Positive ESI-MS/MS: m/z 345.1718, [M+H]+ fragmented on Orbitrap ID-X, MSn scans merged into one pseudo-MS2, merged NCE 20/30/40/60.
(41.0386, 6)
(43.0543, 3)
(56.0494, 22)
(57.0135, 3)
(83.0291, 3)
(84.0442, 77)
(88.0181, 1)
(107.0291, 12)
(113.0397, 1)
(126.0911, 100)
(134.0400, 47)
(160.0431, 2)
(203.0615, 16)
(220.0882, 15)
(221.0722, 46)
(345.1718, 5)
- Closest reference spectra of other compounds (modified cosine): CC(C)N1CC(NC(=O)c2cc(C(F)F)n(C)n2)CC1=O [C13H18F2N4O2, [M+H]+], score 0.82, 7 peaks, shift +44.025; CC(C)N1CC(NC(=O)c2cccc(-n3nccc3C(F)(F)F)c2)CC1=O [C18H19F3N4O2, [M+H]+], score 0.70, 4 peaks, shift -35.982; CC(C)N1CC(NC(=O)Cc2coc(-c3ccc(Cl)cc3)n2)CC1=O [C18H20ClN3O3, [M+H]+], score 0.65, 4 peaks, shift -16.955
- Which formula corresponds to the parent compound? C18H21FN4O2
- Give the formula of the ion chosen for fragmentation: C18H22FN4O2+
- Resolved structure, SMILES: CC(C)N1CC(NC(=O)c2cc(-c3ccc(F)cc3)n(C)n2)CC1=O
